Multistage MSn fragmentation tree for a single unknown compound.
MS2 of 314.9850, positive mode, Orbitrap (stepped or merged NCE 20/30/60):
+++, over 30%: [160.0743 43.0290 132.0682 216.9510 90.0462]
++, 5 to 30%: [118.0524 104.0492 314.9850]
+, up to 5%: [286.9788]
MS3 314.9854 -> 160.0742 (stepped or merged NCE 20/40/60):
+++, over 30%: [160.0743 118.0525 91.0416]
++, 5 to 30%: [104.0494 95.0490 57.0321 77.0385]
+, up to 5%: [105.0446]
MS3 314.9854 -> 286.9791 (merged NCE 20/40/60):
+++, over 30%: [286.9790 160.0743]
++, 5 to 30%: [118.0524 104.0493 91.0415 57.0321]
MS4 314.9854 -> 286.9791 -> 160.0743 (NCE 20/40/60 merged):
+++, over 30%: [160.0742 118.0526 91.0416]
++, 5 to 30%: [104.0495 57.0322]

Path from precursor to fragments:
C8H8IN6+ -(N2)-> C8H8IN4+
How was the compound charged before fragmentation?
[M+H]+
Empirical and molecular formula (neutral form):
C8H7IN6
Canonical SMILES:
Nc1nnnn1N=Cc1cccc(I)c1
